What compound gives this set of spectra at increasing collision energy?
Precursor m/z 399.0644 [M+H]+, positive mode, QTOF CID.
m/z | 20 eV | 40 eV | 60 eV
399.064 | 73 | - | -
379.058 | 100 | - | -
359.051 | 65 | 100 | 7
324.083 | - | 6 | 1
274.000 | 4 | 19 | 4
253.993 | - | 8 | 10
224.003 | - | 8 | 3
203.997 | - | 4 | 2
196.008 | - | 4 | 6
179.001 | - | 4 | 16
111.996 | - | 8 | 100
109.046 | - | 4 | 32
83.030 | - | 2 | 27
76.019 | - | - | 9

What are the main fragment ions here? 379.058 C17H11ClF3N4O+, 359.051 C17H10ClF2N4O+, 274.000 C10H4ClF3N3O+. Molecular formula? C17H11ClF4N4O. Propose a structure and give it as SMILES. Cc1ccc(F)c(NC(=O)c2cnn(-c3ncccc3Cl)c2C(F)(F)F)c1.
